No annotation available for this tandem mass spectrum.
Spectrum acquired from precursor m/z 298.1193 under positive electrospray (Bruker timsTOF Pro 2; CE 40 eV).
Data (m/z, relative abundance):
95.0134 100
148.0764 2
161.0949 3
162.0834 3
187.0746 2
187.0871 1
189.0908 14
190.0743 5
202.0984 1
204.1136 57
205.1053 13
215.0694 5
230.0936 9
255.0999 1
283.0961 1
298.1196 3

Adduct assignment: [M+H]+. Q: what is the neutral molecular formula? C16H15N3O3. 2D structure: COc1cccc(-c2cc(NC(=O)c3ccoc3)n(C)n2)c1. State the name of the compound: N-[3-(3-methoxyphenyl)-1-methyl-1H-pyrazol-5-yl]furan-3-carboxamide.
